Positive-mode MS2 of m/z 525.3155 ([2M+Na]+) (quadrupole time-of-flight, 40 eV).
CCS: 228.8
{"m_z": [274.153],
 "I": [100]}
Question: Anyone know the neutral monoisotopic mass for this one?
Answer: 251.1634
Question: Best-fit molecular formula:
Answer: C13H21N3O2
Question: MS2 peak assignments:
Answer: 274.153 C13H21N3NaO2+
Question: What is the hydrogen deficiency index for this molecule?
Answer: 5
